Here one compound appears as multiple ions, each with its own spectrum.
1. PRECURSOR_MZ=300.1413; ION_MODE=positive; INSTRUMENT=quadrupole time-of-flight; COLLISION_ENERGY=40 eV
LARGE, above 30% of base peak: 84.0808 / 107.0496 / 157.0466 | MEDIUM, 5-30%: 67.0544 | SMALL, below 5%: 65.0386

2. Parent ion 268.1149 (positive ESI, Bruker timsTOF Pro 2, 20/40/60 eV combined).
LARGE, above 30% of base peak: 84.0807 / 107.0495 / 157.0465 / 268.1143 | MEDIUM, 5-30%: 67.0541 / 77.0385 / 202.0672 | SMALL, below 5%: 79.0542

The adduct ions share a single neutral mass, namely 299.1340 from 300.1413 as [M+H]+, 299.1338 from 268.1149 as [M+H-CH3OH]+.
- Best-fit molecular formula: C15H19F2NO3
- Identify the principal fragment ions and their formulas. from the [M+H-CH3OH]+ precursor, 157.0465 C8H7F2O+; 107.0495 C7H7O+; 84.0807 C5H10N+; 77.0385 C6H5+; 67.0541 C5H7+
- Annotated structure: COCC1CCC1NC(=O)Cc1ccc(OC(F)F)cc1
